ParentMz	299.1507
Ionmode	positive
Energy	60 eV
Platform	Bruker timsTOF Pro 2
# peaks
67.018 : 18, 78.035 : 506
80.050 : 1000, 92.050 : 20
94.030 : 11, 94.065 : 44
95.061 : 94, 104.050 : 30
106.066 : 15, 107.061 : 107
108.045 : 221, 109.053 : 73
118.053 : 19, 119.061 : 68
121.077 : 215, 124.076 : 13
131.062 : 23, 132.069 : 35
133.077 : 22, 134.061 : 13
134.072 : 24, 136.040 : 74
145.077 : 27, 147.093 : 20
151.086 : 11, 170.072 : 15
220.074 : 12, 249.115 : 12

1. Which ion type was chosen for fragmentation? [M+H]+
2. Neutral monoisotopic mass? 298.1430
3. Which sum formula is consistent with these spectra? C16H18N4O2
4. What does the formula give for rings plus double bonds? 10
5. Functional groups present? amide; aniline nitrogen; pyridine; piperazine
6. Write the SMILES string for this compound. Cn1ccc(C(=O)N2CCN(c3ccccn3)CC2)cc1=O
